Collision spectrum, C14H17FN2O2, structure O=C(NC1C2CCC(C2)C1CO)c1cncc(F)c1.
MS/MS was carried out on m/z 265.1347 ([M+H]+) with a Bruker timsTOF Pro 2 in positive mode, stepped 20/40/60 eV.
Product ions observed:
**Major [above 30% of base peak]** 265.1354 [C14H18FN2O2+] 141.0465 [C6H6FN2O+] 98.0405 [C5H5FN+]
**Moderate [5-30%]** 79.0543 [C6H7+] 96.0250 [C5H3FN+] 140.1075 [C8H14NO+] 124.0198 [C6H3FNO+] 126.0354 [C6H5FNO+]
CCS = 166.1
